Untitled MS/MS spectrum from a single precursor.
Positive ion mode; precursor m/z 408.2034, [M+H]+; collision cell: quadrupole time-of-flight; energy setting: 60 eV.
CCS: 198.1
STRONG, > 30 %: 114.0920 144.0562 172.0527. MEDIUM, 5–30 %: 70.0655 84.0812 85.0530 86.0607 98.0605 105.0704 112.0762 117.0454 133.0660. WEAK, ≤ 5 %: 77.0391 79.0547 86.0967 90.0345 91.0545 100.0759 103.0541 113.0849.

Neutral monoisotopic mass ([M+H]+): 408.2034 - 1.0073 = 407.1961 Da
With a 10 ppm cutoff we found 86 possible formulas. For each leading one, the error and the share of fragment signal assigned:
C22H25N5O3 +0.9 ppm, 100%
C19H26FN5O4 -1.9 ppm, 100%
C17H26ClN9O +3.0 ppm, 100%
C20H30N3O4P -3.1 ppm, 100%
Parsimony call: C22H25N5O3 (+0.9 ppm, RDBE 13) beats C19H26FN5O4, which covers the fragments equally but needs more heteroatom kinds.
Given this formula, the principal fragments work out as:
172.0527 C9H6N3O+, loss of C13H20N2O2
144.0562 C8H6N3+, loss of C14H20N2O3
114.0920 C6H12NO+, loss of C16H14N4O2
112.0762 C6H10NO+, loss of C16H16N4O2
84.0812 C5H10N+, loss of C17H16N4O3
Rough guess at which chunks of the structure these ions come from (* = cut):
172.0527 *C(=O)c1ccc(-c2ncn[nH]2)cc1
144.0562 *c1ccc(-c2ncn[nH]2)cc1
114.0920 *CCN1CCOCC1
112.0762 *CCN1CCOCC1
So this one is N-({3-[2-(morpholin-4-yl)ethoxy]phenyl}methyl)-4-(1H-1,2,4-triazol-5-yl)benzamide, C22H25N5O3, with SMILES O=C(NCc1cccc(OCCN2CCOCC2)c1)c1ccc(-c2ncn[nH]2)cc1.
